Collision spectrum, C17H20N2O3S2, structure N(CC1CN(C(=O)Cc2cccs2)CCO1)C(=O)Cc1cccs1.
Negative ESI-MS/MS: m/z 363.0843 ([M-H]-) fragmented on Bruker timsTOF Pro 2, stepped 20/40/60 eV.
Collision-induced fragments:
High: m/z 239.086; 97.012; 363.084
Mid: m/z 122.990; 265.066; 96.004; 140.017; 141.002
Ion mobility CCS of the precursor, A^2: 182.4
